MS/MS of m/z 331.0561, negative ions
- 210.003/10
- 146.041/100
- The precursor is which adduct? [M-H]-
- Calculate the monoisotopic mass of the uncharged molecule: 332.0631
- Formula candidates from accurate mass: C16H13FN2O3S (+0.9 ppm), C11H17ClN6S2 (-3.3 ppm), C9H15F6O4P (+6.5 ppm), C13H17FN2O3S2 (-9.3 ppm), C13H14ClF5O2 (+9.4 ppm); 98 CHNOPSFCl formulas within 10 ppm
- Formula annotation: C16H13FN2O3S
- SMILES: Cc1cccc(O)c1NS(=O)(=O)c1ccc(F)c2ncccc12
- Which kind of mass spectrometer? Bruker timsTOF Pro 2
- Energy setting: 40 eV
- CCS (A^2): 165.5
